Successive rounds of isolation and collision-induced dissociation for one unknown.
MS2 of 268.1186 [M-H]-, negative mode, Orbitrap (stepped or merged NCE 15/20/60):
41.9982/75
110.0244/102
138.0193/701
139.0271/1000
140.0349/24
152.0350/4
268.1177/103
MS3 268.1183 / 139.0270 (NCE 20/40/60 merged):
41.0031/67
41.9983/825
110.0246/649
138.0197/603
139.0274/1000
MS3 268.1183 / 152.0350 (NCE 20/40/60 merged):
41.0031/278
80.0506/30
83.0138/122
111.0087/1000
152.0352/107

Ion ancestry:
C13H18NO5-, minus C7H13O2 gives C6H5NO3-
C13H18NO5-, minus C6H12O2 gives C7H6NO3-
1. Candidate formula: C13H19NO5
2. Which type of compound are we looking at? Hydropyridines
3. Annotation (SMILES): COC(O)(CC(C)C)C1Oc2cc(C)[nH]c(=O)c2O1
